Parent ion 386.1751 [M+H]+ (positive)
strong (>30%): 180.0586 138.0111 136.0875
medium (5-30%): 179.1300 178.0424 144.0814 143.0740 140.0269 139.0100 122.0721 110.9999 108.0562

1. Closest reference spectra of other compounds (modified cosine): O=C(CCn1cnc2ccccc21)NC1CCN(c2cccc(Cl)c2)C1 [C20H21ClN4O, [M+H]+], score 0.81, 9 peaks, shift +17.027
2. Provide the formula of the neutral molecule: C20H24ClN5O
3. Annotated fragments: 180.0586 C10H11ClN+; 179.1300 C9H15N4+; 178.0424 C10H9ClN+; 138.0111 C7H5ClN+; 136.0875 C7H10N3+; 122.0721 C6H8N3+; 110.9999 C6H4Cl+; 108.0562 C5H6N3+
4. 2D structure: O=C(C1CCN(c2ccccc2Cl)C1)N1CCCN(c2cccnn2)CC1
5. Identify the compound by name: 1-[1-(2-chlorophenyl)pyrrolidine-3-carbonyl]-4-(pyridazin-3-yl)-1,4-diazepane
6. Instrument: Bruker timsTOF Pro 2
7. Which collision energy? 60 eV
8. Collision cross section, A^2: 184.5
